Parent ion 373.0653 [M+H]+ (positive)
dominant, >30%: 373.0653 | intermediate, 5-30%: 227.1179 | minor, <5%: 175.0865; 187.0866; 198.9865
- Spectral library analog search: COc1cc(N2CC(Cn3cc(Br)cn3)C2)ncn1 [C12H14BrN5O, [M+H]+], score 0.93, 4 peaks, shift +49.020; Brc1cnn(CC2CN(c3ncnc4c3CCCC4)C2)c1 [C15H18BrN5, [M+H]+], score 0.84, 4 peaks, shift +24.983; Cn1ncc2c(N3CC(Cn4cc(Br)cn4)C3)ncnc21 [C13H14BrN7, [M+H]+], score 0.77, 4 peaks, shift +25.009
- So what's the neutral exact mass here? 372.0586
- Based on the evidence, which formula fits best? C17H17BrN4O
- Peak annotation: 227.1179 C14H15N2O+
- Which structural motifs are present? methoxy; benzene ring; pyridine; pyrazole; aryl bromide
- Best-matching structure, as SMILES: COc1ccc2nccc(N3CC(Cn4cc(Br)cn4)C3)c2c1
- Which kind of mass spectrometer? Orbitrap ID-X
- Which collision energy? 20% (normalized)
